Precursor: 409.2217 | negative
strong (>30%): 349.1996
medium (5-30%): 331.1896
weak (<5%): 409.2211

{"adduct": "[M-H]-", "candidate_formulas": "C20H36F2O4S (-3.1 ppm), C22H34O7 (-3.6 ppm), C18H30F4N4O2 (-3.7 ppm), C19H34F3N2O2P (-4.9 ppm); 31 CHNOPSFCl formulas within 5 ppm", "formula": "C22H34O7", "neutral_losses": "C2H4O2 (acetic acid) to 349.1996", "class": "Lipids and lipid-like molecules > Fatty Acyls > Fatty alcohols", "np_class": "Shikimates and Phenylpropanoids / Phenolic acids (C6-C1) / Simple phenolic acids", "groups": "carboxylic acid; ester; phenol; alcohol; benzene ring; long alkyl chain", "smiles": "CC(=O)OC(CCCCCCCCCC(C)O)Cc1cc(O)cc(O)c1C(=O)O", "name": "2-[(2R,12S)-2-acetyloxy-12-hydroxytridecyl]-4,6-dihydroxybenzoic acid", "instrument": "Orbitrap ID-X", "collision_energy": "NCE 20"}
